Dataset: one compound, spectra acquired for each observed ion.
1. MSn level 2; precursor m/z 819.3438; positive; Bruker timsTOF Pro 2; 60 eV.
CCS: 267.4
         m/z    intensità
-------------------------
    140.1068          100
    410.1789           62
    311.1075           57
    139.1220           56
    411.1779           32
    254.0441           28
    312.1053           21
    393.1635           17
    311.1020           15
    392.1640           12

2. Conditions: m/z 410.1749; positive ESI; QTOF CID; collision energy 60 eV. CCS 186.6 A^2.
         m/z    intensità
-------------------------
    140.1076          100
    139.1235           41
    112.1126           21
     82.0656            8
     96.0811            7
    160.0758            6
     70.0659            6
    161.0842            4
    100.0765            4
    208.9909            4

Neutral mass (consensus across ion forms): 409.1683 from 819.3438 as [2M+H]+; 409.1676 from 410.1749 as [M+H]+
Give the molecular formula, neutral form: C19H27N3O5S
Product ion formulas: from the [M+H]+ precursor, 140.1076 C8H14NO+; 139.1235 C8H15N2+; 112.1126 C7H14N+; 96.0811 C6H10N+; 82.0656 C5H8N+
Proposed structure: C(NC(=O)c1ccc(S(=O)(=O)CC(=O)N(C)C)cc1)C(C)N1CCCCC1=O
